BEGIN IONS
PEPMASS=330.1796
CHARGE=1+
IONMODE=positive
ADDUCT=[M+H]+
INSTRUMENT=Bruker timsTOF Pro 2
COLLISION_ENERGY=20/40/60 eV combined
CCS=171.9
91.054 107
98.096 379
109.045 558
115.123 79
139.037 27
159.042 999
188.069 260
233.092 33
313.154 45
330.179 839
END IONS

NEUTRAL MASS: 329.1715
PRECURSOR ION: C16H23F3N3O+
FRAGMENTS: 313.154 C16H20F3N2O+, 233.092 C10H12F3N2O+, 188.069 C9H9F3N+, 159.042 C8H6F3+, 115.123 C6H15N2+, 98.096 C6H12N+, 91.054 C7H7+
NEUTRAL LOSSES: H3N (ammonia) to 313.154
DIAGNOSTIC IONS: 91.054 = benzyl/tropylium
FORMULA: C16H22F3N3O
RDBE: 6
GROUPS: amide; primary amine; secondary amine; benzene ring; piperidine; trifluoromethyl
SMILES: CC1CC(N)CCN1C(=O)CNC(c1ccccc1)C(F)(F)F
